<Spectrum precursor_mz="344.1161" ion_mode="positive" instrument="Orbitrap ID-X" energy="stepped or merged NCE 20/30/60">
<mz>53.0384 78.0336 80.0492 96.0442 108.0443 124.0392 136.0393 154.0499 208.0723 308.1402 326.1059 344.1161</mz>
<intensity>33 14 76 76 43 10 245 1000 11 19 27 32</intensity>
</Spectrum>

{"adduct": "[M+H]+", "formula": "C18H18ClN3O2", "smiles": "Cn1cccc(C(=O)N2CCN(C3CC3)c3ccc(Cl)cc32)c1=O"}
